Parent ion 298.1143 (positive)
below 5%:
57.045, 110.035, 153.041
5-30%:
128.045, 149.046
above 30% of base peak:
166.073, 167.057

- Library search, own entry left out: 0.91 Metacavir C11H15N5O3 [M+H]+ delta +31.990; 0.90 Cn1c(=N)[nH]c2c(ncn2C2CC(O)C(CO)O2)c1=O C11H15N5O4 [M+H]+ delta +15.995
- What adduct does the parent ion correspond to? [M+H]+
- Candidate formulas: C9H17F2N5O2S (-0.3 ppm), C11H23NO4S2 (+0.6 ppm), C11H15N5O5 (-1.0 ppm), C11H21ClFN3OS (-2.6 ppm); 17 CHNOPSFCl formulas within 5 ppm
- Which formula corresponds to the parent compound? C11H15N5O5
- Annotated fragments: 167.057 C6H7N4O2+; 166.073 C6H8N5O+; 149.046 C6H5N4O+
- Detected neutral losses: C5H8O4 (an anhydropentose) to 166.073
- What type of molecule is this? Purine nucleosides
- NP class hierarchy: Carbohydrates > Nucleosides > Purine nucleos(t)ides
- Structure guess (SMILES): CNc1nc(=O)c2ncn(C3OC(CO)C(O)C3O)c2[nH]1
- What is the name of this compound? N2-methyl-guanosine
- Where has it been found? Lactobacillus acidophilus
- MS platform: Orbitrap ID-X
- Which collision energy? NCE 15/20/60 merged
